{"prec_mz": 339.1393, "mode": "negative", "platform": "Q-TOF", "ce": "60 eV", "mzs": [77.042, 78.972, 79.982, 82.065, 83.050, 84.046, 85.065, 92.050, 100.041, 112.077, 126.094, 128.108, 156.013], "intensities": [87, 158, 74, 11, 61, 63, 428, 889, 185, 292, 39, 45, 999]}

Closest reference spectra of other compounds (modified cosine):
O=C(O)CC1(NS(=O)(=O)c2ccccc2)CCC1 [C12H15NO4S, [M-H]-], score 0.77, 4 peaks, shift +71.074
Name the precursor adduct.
[M-H]-
Top-ranked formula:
C16H24N2O4S
Structure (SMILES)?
CCC1(C)COCCN1C(=O)CCNS(=O)(=O)c1ccccc1
